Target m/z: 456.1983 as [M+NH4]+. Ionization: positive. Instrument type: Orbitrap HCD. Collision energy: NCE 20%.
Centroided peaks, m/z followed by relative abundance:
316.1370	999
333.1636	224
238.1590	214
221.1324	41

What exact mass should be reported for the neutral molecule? 438.1647
Assign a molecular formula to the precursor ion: C21H34N3O4S2+
Which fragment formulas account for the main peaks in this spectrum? 333.1636 C18H25N2O2S+; 316.1370 C18H22NO2S+; 238.1590 C17H20N+; 221.1324 C17H17+
What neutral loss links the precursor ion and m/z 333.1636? C3H9NO2S
Identify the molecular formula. C21H30N2O4S2
Sum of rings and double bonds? 8
What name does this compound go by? Mibampator
Predicted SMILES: c1cc(-c2ccc(CCNS(C)(=O)=O)cc2)ccc1C(C)CNS(=O)(=O)C(C)C
